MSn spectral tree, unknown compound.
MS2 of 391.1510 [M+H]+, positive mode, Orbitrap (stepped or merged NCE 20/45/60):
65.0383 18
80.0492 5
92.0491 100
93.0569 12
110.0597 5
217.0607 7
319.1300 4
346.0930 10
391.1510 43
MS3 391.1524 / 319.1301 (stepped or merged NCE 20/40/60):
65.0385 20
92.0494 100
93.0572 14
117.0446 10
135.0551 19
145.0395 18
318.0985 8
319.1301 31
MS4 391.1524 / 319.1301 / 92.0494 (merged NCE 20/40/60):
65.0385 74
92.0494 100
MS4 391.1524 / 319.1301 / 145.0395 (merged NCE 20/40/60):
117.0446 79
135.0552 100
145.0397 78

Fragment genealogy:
C20H19N6O3+, minus C3H4O2 gives C17H15N6O+, minus C11H9N5O gives C6H6N+
C20H19N6O3+, minus C3H4O2 gives C17H15N6O+, minus C9H10N4 gives C8H5N2O+
MolecularFormula:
C20H18N6O3
Top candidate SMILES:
N(C(=O)c1ccc2c(=O)n(CC)c(=O)[nH]c2c1)c1cnn(Cc2cccnc2)c1
